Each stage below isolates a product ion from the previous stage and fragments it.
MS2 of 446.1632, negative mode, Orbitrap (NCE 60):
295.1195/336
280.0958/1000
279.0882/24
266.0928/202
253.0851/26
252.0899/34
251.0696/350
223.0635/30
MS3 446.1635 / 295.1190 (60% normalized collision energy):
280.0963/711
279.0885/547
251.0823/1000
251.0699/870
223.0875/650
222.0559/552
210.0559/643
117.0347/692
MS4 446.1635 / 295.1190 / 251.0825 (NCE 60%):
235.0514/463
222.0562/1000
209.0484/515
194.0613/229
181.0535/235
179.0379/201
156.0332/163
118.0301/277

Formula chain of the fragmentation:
C24H21FN5O3-, minus C8H6FNO gives C16H15N4O2-, minus CH4N2 gives C15H11N2O2-
Fragmented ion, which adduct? [M-H]-. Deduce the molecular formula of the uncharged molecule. C24H22FN5O3. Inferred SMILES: c1(-c2cc3nc4c(c(=O)n3[nH]2)CN(C(=O)NCc2cccc(F)c2)CC4)ccc(OC)cc1.
